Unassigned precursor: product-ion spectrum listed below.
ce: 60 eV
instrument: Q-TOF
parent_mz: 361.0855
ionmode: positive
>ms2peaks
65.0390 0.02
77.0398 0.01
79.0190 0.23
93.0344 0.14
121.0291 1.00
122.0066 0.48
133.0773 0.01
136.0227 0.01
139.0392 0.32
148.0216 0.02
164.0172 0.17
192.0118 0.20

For [M+H]+ the neutral molecule weighs 361.0855 - 1.0073 = 360.0782.
135 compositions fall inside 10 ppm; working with C17H16N2O5S (+0.6 ppm; RDBE 11).
Key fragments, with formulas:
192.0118 C9H6NO2S+, loss of C8H11NO3
164.0172 C8H6NOS+, loss of C9H11NO4
139.0392 C7H7O3+, loss of C10H10N2O2S
122.0066 C6H4NS+, loss of C11H13NO5
121.0291 C7H5O2+, loss of C10H12N2O3S
93.0344 C6H5O+, loss of C11H12N2O4S
79.0190 C5H3O+, loss of C12H14N2O4S
Fragment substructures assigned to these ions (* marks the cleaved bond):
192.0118 *C(=O)c1ccc2c(c1)NC(=O)CS2
164.0172 *c1ccc2c(c1)NC(=O)CS2
139.0392 *Cc1cc(C(=O)O)c(C)o1
121.0291 *Cc1cc(C(*)=O)c(C)o1
With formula C17H16N2O5S, the structure that explains the spectrum is Cc1oc(CN(C)C(=O)c2ccc3c(c2)NC(=O)CS3)cc1C(=O)O.
